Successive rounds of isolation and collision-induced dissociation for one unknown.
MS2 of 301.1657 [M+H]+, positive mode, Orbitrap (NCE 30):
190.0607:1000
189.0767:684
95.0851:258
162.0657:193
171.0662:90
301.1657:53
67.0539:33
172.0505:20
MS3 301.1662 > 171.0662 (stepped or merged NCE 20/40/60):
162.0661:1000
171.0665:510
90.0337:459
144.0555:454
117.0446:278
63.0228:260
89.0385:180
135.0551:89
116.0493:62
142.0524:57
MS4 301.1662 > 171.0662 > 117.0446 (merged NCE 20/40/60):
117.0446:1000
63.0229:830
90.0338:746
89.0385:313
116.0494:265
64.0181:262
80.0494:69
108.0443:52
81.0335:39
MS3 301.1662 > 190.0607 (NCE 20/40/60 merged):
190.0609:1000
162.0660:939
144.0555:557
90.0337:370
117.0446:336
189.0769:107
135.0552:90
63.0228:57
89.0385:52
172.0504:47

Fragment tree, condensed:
C16H21N4O2+ -(C7H14O2)-> C9H7N4+ -(C2H2N2)-> C7H5N2+
FORMULA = C16H20N4O2
SMILES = O=C(NC1CCC(CO)CC1)c1ccc(-c2cn[nH]c2)cn1
